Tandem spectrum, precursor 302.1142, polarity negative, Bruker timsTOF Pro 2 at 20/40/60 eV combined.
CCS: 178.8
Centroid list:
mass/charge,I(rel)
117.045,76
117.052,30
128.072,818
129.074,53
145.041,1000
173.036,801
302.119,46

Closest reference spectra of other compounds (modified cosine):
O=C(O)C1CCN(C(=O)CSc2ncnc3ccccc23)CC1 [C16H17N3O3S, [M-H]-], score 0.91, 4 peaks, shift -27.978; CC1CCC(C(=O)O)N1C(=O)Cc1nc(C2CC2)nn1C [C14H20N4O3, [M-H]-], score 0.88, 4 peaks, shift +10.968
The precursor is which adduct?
[M-H]-
Calc. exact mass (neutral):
303.1219
Q: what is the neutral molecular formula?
C15H17N3O4
Parent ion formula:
C15H16N3O4-
Assigned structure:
O=C(O)C1CCCCN1C(=O)Cn1c(=O)[nH]c2ccccc21
